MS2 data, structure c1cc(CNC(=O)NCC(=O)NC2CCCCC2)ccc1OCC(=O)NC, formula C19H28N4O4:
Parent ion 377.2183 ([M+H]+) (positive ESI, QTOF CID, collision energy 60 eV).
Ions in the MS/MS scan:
72.045 100 C3H6NO+
100.112 85 C6H14N+
83.086 79 C6H11+
107.049 57 C7H7O+
75.056 19 C2H7N2O+
157.133 14 C8H17N2O+
178.087 7 C10H12NO2+
77.038 5 C6H5+
101.035 3 C3H5N2O2+
Ion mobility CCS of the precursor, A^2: 186.5
